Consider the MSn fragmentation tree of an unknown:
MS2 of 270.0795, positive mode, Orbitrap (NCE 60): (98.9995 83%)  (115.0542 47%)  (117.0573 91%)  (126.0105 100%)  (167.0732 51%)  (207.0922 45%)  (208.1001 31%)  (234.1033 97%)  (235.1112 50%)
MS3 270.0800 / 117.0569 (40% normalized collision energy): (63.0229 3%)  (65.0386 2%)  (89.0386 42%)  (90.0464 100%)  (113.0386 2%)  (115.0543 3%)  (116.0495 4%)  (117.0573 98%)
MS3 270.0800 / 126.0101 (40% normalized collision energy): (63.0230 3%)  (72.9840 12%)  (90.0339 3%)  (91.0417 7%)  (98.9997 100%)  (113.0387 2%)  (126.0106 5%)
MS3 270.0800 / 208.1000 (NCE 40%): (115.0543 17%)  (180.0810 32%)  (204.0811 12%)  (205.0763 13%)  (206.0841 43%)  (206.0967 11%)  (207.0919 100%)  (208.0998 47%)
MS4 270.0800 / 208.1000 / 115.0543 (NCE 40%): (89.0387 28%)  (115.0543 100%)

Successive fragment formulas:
C15H13ClN3+, minus C9H8N2 gives C6H5ClN+
ADDUCT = [M+H]+
FORMULA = C15H12ClN3
SMILES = Clc1ccc(Nc2cccc(-c3cn[nH]c3)c2)cc1
NAME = GKI-1
